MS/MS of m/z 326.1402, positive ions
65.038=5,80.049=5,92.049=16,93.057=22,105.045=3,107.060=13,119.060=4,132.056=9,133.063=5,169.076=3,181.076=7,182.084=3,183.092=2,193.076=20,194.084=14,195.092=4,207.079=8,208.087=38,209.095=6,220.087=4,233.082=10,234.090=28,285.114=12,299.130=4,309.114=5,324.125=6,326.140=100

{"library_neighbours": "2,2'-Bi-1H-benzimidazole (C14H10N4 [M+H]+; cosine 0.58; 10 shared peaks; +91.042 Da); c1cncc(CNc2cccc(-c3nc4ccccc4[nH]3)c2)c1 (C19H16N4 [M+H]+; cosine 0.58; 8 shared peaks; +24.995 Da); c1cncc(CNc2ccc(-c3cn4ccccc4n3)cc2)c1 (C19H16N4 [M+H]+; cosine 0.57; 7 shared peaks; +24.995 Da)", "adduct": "[M+H]+", "candidate_formulas": "C20H15N5 (+0.5 ppm), C12H16F5N5 (+1.0 ppm), C13H21F2NO6 (-2.4 ppm), C11H24ClN5O2S (-3.1 ppm); 19 CHNOPSFCl formulas within 5 ppm", "formula": "C20H15N5", "precursor_ion": "C20H16N5+", "groups": "aniline nitrogen; benzene ring; imidazole", "smiles": "c1cc(Nc2nc3ccccc3[nH]2)cc(-c2nc3ccccc3[nH]2)c1", "instrument": "Orbitrap ID-X", "collision_energy": "NCE 60%"}
